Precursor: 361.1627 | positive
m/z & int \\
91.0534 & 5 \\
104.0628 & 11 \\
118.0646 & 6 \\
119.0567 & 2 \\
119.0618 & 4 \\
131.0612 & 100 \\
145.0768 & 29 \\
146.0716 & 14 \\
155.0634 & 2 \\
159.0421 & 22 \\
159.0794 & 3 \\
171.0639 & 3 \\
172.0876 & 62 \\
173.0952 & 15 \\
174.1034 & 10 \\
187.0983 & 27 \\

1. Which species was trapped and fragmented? [M+H]+
2. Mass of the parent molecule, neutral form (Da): 360.1562
3. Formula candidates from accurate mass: C21H25FO2S (-1.4 ppm), C19H19F3N4 (-2.1 ppm), C9H25FN8O2S2 (+7.9 ppm); 79 CHNOPSFCl formulas within 10 ppm
4. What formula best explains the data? C19H19F3N4
5. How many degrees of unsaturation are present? 11
6. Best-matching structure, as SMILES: CC(c1ccc(-n2cncn2)cc1)N(C)Cc1cccc(C(F)(F)F)c1
7. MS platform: Bruker timsTOF Pro 2
8. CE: 60 eV
9. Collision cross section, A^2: 178.5
